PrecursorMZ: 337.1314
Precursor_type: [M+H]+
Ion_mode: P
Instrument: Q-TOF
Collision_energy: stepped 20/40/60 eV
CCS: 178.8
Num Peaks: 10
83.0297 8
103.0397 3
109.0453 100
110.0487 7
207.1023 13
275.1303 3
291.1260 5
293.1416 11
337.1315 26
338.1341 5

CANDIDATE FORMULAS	C17H21ClN2O3 (+0.2 ppm), C15H17FN4O4 (+2.2 ppm), C18H16N4O3 (+5.6 ppm), C10H15F3N8O2 (-8.6 ppm); 65 CHNOPSFCl formulas within 10 ppm
FORMULA	C15H17FN4O4
DIAGNOSTIC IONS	109.0453 = fluorobenzyl
GROUPS	carboxylic acid, amide, methoxy, benzene ring, aryl fluoride
SMILES	COC(C)(C(=O)O)C(=O)Nc1nnn(Cc2ccccc2F)c1C
